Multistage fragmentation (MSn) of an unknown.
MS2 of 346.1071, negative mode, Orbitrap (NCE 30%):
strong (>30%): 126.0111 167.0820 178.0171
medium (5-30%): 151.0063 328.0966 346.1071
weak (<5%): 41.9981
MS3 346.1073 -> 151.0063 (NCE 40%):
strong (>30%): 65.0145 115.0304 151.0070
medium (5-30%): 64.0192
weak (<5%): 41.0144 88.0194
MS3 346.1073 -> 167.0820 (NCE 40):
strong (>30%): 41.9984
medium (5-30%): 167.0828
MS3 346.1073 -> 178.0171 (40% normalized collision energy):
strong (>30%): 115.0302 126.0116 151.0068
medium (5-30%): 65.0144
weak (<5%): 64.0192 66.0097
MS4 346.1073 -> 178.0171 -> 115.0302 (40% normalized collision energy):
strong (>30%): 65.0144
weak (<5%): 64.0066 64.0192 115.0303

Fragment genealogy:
C16H17ClN5O2- -(C8H6ClN3)-> C8H11N2O2-
C16H17ClN5O2- -(C8H12N2O2)-> C8H5ClN3-
PRECURSOR_TYPE: [M-H]-
Formula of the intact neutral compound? C16H18ClN5O2
Tentative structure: NC(=O)C1(NC(=O)c2cnn(-c3ccc(Cl)cc3)n2)CCCCC1
